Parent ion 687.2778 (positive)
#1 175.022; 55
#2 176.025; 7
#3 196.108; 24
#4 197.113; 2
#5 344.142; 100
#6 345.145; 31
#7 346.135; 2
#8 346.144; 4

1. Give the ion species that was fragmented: [2M+H]+
2. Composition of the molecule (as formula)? C18H21N3O2S
3. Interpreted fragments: 344.142 C18H22N3O2S+; 196.108 C9H14N3O2+; 175.022 C10H7OS+
4. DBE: 10
5. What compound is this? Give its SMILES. Cc1c(C(=O)N2CCCC(N3CCNC3=O)C2)sc2ccccc12
6. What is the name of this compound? 1-[1-(3-methyl-1-benzothiophene-2-carbonyl)piperidin-3-yl]imidazolidin-2-one
7. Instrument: Bruker timsTOF Pro 2
8. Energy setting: 20/40/60 eV combined
9. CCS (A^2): 254.0
